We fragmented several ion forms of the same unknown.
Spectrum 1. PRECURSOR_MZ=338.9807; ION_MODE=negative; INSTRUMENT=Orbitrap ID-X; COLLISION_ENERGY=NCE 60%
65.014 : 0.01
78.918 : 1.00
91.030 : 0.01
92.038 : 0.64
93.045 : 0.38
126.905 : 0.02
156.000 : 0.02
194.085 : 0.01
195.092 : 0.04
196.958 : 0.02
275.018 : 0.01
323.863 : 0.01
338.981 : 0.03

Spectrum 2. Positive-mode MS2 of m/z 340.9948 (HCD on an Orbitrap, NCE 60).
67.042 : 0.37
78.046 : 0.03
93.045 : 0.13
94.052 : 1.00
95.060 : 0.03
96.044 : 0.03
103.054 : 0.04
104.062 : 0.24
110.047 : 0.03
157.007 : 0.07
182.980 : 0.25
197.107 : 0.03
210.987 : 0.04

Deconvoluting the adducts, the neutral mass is 339.9880 from 338.9807 as [M-H]-; 339.9875 from 340.9948 as [M+H]+.
1. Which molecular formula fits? C13H13BrN2O2S
2. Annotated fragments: from the [M+H]+ precursor, 182.980 C8H8Br+, 157.007 C5H5N2O2S+, 104.062 C8H8+, 94.052 C5H6N2+, 93.045 C5H5N2+
3. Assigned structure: O=S(=O)(Nc1ccncc1)c1cc(C)c(C)cc1Br
4. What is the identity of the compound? 2-bromo-4,5-dimethyl-N-(4-pyridinyl)benzenesulfonamide
